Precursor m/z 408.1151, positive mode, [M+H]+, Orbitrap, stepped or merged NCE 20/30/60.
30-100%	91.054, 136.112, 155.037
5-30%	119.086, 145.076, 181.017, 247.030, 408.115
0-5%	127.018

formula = C19H22ClN3O3S
smiles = O=C(NCCCc1ccccc1)Nc1ccc(Cl)c(N2CCCS2(=O)=O)c1
